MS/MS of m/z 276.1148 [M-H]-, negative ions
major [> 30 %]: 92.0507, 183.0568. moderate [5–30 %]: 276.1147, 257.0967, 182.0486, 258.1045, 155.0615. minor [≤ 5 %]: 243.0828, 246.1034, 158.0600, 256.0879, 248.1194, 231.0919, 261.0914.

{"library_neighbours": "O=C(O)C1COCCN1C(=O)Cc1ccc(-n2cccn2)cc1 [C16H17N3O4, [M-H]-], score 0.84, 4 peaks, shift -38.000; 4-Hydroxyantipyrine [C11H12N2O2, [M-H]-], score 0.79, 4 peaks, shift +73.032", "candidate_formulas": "C17H15N3O (+2.0 ppm), C9H19N5O3S (+4.4 ppm), C10H12FN9 (+7.6 ppm); 18 CHNOPSFCl formulas within 10 ppm", "formula": "C17H15N3O", "precursor_ion": "C17H14N3O-", "smiles": "c1(C)ccc(NC(=O)c2ccc(C)nc2)c2cccnc12", "instrument": "Bruker timsTOF Pro 2", "collision_energy": "40 eV", "ccs": "168.5"}
